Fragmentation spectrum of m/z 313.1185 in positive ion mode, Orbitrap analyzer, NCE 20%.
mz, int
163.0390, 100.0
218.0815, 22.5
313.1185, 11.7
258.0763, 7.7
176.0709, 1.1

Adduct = [M+H]+
Formula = C17H16N2O4
Smiles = O=C(c1cccc2c1OCCO2)N1CC(Oc2ccncc2)C1
